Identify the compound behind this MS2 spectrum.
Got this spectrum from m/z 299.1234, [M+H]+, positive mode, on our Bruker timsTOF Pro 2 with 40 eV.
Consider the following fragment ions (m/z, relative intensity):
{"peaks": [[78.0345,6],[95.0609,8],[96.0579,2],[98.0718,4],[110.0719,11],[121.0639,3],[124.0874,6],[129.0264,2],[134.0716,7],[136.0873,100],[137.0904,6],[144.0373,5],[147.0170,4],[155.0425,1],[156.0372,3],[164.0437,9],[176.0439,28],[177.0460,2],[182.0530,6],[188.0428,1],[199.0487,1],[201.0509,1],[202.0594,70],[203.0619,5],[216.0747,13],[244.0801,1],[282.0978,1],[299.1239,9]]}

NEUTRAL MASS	298.1154
PRECURSOR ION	C12H14F3N6+
FRAGMENTS	216.0747 C9H9F3N3+, 202.0594 C8H7F3N3+, 176.0439 C6H5F3N3+, 164.0437 C5H5F3N3+, 136.0873 C7H10N3+, 134.0716 C7H8N3+, 110.0719 C5H8N3+, 95.0609 C5H7N2+
FORMULA	C12H13F3N6
RDBE	8
GROUPS	aniline nitrogen; pyrimidine; trifluoromethyl
SMILES	Cc1nc2n(n1)CC(Nc1nccc(C(F)(F)F)n1)CC2
